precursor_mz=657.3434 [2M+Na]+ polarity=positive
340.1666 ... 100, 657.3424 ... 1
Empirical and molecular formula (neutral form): C14H27N3O3S. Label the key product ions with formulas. 340.1666 C14H27N3NaO3S+. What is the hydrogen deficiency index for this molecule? 3. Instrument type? Bruker timsTOF Pro 2. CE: 20 eV. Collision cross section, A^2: 250.4.
